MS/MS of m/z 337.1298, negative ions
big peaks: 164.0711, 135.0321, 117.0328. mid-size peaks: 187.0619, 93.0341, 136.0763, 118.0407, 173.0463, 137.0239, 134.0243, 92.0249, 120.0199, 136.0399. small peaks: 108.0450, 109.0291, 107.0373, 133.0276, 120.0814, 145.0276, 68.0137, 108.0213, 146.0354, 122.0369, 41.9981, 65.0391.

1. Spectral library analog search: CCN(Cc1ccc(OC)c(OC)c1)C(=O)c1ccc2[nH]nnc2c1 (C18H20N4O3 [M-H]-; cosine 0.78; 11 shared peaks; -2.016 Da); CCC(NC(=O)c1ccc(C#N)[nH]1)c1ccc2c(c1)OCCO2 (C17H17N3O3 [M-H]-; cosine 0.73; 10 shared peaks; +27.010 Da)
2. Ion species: [M-H]-
3. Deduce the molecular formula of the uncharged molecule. C18H18N4O3
4. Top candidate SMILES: CCN(Cc1ccc2c(c1)OCCO2)C(=O)c1cnc2nc[nH]c2c1
5. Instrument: Orbitrap ID-X
6. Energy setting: 60% (normalized)
